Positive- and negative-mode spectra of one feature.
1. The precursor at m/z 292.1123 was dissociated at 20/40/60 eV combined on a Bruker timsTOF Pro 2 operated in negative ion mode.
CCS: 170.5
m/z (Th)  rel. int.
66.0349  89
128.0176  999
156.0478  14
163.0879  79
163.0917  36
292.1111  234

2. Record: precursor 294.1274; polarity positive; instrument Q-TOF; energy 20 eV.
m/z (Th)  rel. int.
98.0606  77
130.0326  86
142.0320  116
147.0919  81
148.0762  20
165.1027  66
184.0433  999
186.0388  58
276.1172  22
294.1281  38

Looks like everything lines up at 293.1196 from 292.1123 as [M-H]-; 293.1201 from 294.1274 as [M+H]+ neutral.
So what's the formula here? C14H19N3O2S
Peak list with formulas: from the [M+H]+ precursor, 184.0433 C8H10NO2S+; 147.0919 C9H11N2+; 142.0320 C6H8NOS+; 130.0326 C5H8NOS+; 98.0606 C5H8NO+
Can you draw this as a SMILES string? Cc1sc(=O)n(CCC(=O)NCCn2cccc2)c1C
